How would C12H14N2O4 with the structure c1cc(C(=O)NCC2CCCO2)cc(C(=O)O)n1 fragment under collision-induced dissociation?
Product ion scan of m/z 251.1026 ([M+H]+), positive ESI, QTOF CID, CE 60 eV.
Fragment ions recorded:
**large [> 30 %]** 76.0187, 78.0344
**medium [5–30 %]** 67.0551, 71.0496, 75.0109, 77.0391, 80.0498, 82.0292, 82.0655, 83.0495, 84.0575, 90.0347, 91.0548, 92.0501, 106.0289, 115.0545, 117.0451, 117.0582, 120.0447, 145.0399
CCS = 162.9
